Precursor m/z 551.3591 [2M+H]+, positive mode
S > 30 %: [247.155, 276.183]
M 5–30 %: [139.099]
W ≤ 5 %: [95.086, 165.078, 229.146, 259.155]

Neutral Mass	275.1746
Formula	C14H21N5O
Groups	amide; secondary amine; pyrazole
Smiles	C1(C(=O)Nc2cc3n(n2)CCNC3)NCC12CCCC2
Instrument	Bruker timsTOF Pro 2
Collision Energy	40 eV
